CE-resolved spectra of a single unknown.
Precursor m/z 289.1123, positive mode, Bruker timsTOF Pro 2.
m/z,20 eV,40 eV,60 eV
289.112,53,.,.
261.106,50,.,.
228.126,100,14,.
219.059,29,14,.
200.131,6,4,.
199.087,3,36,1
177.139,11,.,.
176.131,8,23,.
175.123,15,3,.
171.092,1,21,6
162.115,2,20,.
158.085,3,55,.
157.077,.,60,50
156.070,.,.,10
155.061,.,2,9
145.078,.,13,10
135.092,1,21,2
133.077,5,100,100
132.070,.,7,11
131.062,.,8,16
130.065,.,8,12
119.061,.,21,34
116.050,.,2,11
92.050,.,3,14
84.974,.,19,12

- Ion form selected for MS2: [M+H]+
- Note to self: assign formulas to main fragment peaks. 177.139 C11H17N2+, 176.131 C11H16N2+, 175.123 C11H15N2+, 171.092 C11H11N2+, 162.115 C10H14N2+, 158.085 C10H10N2+, 157.077 C10H9N2+, 156.070 C10H8N2+
- Top-ranked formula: C14H16N4OS
- Give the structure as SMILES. O=C(c1csnn1)N1CC(C)CN(C)c2ccccc21
